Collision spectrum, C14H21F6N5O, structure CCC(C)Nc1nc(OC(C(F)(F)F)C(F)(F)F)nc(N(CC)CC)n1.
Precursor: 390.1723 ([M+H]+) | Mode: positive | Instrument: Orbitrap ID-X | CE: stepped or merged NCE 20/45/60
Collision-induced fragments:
large: [306.0782 334.1093 390.1722]
medium: [43.0289 57.0697 68.0239 71.0600 96.0552 99.0913 110.0457 124.0866 138.0771 166.1087 211.0297 236.0249 278.0470]
small: [154.0719 264.0561]
